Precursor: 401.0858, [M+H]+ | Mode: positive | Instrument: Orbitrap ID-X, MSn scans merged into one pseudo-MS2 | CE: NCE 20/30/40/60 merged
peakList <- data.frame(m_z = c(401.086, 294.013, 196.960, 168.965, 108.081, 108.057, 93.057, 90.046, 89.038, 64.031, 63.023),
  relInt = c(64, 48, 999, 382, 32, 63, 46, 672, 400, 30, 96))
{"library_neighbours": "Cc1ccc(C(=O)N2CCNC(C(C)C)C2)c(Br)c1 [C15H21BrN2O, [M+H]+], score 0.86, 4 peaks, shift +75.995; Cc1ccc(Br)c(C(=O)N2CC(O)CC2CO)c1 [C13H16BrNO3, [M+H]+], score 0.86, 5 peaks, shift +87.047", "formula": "C20H21BrN2O2", "fragments": "294.013 C13H13BrNO2+; 196.960 C8H6BrO+; 168.965 C7H6Br+; 108.081 C7H10N+; 93.057 C6H7N+; 90.046 C7H6+; 89.038 C7H5+; 63.023 C5H3+", "smiles": "Cc1ccc(Br)c(C(=O)N2CCC(C(=O)N(C)c3ccccc3)C2)c1"}
